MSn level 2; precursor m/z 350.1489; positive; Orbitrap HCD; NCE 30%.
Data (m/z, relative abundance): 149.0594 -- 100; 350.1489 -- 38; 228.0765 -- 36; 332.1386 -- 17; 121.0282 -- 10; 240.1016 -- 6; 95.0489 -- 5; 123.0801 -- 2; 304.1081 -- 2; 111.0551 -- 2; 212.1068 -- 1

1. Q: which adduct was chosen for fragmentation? [M+H]+
2. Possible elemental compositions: C8H19F4N9S (-1.2 ppm), C20H19N3O3 (-2.9 ppm), C9H24FN5O6S (-4.3 ppm), C11H26F2N3O3PS (+4.5 ppm), C16H15N9O (+4.8 ppm); 32 CHNOPSFCl formulas within 5 ppm
3. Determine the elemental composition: C20H19N3O3
4. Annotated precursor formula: C20H20N3O3+
5. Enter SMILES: c1cc(NC(=O)c2ccc(OCC)cc2)ccc1Oc1ccc(C)nn1
